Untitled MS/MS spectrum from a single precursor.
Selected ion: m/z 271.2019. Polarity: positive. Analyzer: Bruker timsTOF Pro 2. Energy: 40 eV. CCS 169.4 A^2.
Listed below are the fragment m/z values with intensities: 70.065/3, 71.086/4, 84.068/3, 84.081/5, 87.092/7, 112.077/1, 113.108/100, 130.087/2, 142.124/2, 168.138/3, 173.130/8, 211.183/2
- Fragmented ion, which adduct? [M+H]+
- Write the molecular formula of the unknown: C14H26N2O3
- Tentative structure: N1(C(C)CC(=O)O)CCN(C(=O)CC(C)CC)CC1
